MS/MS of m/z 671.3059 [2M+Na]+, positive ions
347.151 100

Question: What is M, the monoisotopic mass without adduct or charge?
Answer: 324.1586
Question: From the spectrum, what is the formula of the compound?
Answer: C18H20N4O2
Question: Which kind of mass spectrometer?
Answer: Bruker timsTOF Pro 2
Question: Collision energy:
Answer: 40 eV
Question: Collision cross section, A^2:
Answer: 242.8
